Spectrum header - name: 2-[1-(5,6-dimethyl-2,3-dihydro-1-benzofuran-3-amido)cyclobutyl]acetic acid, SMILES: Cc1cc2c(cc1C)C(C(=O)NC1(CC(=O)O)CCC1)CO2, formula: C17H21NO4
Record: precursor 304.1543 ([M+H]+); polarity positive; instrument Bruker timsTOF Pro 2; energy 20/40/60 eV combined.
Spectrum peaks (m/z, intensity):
tall (> 30 %)	286.1444 [C17H20NO3+]; 147.0811 [C10H11O+]; 119.0860 [C9H11+]
medium (5–30 %)	304.1548 [C17H22NO4+]; 244.1337 [C15H18NO2+]; 192.1024 [C11H14NO2+]; 95.0493 [C6H7O+]; 91.0545 [C7H7+]
